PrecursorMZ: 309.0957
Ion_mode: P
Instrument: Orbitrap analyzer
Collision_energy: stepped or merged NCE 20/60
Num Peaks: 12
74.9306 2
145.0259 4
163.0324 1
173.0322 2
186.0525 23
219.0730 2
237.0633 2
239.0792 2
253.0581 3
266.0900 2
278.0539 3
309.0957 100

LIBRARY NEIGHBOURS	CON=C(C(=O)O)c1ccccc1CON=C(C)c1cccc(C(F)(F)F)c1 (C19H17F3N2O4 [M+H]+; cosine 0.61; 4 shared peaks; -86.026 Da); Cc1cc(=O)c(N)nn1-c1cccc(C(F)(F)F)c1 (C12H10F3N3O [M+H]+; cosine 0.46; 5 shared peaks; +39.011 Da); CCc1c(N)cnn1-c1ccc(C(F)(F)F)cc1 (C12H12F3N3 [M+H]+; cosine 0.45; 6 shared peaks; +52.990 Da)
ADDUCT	[M+H]+
NEUTRAL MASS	308.0885
FORMULA	C14H11F3N4O
FRAGMENTS	278.0539 C13H7F3N3O+, 145.0259 C7H4F3+
RDBE	10
SMILES	Cc1n[nH]c(=O)c2nn(-c3cccc(C(F)(F)F)c3)c(C)c12
